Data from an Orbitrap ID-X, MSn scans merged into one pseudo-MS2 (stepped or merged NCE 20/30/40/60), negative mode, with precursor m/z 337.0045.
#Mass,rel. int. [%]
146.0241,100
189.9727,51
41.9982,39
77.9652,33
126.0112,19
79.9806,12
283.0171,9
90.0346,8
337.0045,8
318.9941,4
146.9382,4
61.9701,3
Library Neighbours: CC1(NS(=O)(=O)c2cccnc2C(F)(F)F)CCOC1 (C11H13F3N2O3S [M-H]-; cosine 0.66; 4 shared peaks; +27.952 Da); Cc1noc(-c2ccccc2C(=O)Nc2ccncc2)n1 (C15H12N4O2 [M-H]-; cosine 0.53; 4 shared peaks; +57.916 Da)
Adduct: [M-H]-
Neutral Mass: 338.0128
Candidate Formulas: C14H4FN6O2P (+0.1 ppm), C7H14Cl2FN4O4P (+1.2 ppm), C10HF3N8O3 (-1.8 ppm), C14H11ClN2O4S (-3.0 ppm); 64 CHNOPSFCl formulas within 5 ppm
Formula: C14H11ClN2O4S
Class: Isoindolines
Smiles: NS(=O)(=O)c1cc(C2(O)NC(=O)c3ccccc32)ccc1Cl
Name: chlorthalidone
